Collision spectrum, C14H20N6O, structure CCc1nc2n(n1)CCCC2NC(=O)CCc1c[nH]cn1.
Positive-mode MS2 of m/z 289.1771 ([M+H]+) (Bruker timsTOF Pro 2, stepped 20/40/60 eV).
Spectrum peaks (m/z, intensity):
**>30%** 81.045 [C4H5N2+],123.056 [C6H7N2O+],150.104 [C8H12N3+],167.130 [C8H15N4+],289.177 [C14H21N6O+]
**5-30%** 95.061 [C5H7N2+]
